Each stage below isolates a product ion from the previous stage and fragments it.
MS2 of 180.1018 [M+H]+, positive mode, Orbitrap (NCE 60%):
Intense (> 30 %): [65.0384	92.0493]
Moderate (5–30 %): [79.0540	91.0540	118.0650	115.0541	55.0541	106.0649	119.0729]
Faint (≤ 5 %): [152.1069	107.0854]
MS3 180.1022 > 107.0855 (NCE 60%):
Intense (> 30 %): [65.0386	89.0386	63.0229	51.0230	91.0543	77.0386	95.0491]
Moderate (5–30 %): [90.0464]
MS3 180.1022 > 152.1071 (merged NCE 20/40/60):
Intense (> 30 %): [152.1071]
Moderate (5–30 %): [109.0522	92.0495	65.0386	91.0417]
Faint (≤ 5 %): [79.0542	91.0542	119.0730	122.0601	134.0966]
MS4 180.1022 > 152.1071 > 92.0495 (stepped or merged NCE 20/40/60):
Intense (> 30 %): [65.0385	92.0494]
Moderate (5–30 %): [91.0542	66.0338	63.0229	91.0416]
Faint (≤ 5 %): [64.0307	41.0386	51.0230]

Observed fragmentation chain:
C10H14NO2+ -(CO)-> C9H14NO+ -(C3H8O)-> C6H6N+
Molecular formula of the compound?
C10H13NO2
Ontology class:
Pyridines and derivatives / Pyridinecarboxylic acids and derivatives
Which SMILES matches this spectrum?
CCCCc1ccc(C(=O)O)nc1
Compound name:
fusaric acid
Natural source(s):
Fusarium oxysporum, Fusarium fujikuroi and 3 more
